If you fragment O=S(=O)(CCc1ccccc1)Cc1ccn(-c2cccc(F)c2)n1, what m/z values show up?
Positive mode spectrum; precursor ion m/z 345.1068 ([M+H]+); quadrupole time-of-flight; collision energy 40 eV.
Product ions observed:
134.0407, Intensität 0.06
135.0481, Intensität 0.06
148.0563, Intensität 0.07
175.0675, Intensität 1.00 "C10H8FN2+"
